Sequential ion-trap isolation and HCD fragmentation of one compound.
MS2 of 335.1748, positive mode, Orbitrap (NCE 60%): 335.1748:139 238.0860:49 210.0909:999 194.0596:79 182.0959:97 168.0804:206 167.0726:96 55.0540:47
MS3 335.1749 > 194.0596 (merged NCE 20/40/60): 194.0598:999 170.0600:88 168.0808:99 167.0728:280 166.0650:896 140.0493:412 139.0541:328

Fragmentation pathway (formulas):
C21H23N2O2+ -(C8H15NO)-> C13H8NO+
{"adduct": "[M+H]+", "formula": "C21H22N2O2", "smiles": "Cc1ccc(-c2cc(C(=O)N3CCCCCC3)c3ccccc3n2)o1"}
